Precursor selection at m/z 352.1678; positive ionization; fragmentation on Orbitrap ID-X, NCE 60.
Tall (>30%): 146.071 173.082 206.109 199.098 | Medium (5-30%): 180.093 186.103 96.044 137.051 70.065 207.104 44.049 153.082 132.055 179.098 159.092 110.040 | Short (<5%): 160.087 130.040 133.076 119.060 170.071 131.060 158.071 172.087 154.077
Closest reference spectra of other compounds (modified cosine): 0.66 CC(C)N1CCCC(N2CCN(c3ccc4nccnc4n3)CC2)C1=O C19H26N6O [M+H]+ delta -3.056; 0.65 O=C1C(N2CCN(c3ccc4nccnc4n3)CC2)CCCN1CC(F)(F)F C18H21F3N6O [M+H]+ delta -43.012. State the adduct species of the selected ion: [M+H]+. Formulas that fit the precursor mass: C18H18FN7 (-0.7 ppm), C15H27F2N3S2 (-2.6 ppm), C11H24F3N3O6 (-3.4 ppm); 25 CHNOPSFCl formulas within 5 ppm. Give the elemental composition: C18H18FN7. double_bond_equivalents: 13. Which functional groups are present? pyridine; piperazine; pyrimidine; aryl fluoride. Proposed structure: Fc1c(C2CC2)ncnc1N1CCN(c2ncnc3cnccc23)CC1.
